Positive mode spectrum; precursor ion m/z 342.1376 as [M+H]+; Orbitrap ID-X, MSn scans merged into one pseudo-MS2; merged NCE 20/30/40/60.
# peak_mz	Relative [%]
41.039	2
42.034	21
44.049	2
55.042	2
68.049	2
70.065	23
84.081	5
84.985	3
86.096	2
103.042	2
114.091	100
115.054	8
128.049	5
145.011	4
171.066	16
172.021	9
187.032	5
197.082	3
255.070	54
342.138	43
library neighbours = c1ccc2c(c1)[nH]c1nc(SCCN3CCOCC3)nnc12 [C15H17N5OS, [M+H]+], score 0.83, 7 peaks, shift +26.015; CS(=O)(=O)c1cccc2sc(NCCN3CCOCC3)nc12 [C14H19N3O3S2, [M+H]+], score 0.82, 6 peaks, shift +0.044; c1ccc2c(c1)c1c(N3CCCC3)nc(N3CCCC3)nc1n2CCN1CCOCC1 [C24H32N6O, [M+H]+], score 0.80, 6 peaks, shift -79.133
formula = C17H19N5OS
fragments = 255.070 C13H11N4S+, 114.091 C6H12NO+, 70.065 C4H8N+
neutral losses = C4H9NO (morpholine) to 255.070
groups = tertiary amine, thioether, benzene ring, morpholine, pyrimidine
smiles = c1ccc(-c2cc(SCCN3CCOCC3)n3ncnc3n2)cc1
